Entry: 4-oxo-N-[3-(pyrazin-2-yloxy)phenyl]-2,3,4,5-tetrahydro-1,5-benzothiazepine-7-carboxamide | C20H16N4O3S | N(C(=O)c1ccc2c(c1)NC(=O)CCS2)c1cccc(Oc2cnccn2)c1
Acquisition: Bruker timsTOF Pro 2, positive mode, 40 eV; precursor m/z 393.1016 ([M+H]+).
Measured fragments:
strong (>30%): 152.017 206.028
medium (5-30%): 124.022 178.033 188.082 214.062 321.081 339.092
